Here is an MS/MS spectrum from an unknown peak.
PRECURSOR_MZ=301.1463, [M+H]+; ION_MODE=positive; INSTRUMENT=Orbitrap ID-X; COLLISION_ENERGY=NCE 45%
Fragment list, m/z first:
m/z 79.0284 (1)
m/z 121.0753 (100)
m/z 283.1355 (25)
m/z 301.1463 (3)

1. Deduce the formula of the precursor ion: C16H18FN4O+
2. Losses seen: H2O (water) to 283.1355
3. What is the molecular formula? C16H17FN4O
4. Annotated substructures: amide, benzene ring, pyrrolidine, pyrimidine, aryl fluoride
5. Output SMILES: Cc1ccc(NC(=O)c2cc(N3CCCC3)ncn2)cc1F
